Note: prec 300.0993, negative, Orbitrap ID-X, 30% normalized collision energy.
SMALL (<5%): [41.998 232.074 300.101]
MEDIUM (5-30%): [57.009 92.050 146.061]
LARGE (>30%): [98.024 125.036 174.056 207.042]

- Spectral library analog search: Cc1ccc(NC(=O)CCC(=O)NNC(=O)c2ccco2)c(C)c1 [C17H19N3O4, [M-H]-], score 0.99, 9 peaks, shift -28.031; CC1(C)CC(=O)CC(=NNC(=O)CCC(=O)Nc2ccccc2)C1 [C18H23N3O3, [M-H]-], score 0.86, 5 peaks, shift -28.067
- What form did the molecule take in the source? [M-H]-
- Formula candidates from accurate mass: C7H17ClFN7O3 (+0.1 ppm), C15H15N3O4 (+1.1 ppm), C12H16FN3O5 (-2.7 ppm), C11H19F3NO3P (+3.7 ppm), C12H22ClF2NOS (-4.3 ppm); 18 CHNOPSFCl formulas within 5 ppm
- Candidate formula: C15H15N3O4
- What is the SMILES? O=C(CCC(=O)Nc1ccccc1)NNC(=O)c1ccco1
